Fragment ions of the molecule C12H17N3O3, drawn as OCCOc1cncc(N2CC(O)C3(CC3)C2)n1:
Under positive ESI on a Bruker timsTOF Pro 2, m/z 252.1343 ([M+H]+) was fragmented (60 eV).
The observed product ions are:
"mass","Relative intensity %","label"
"67.029","42","C3H3N2+"
"77.039","33","C6H5+"
"80.050","26","C5H6N+"
"94.065","44","C6H8N+"
"95.024","65","C4H3N2O+"
"96.032","45","C4H4N2O+"
"96.056","32","C4H6N3+"
"124.051","100","C5H6N3O+"
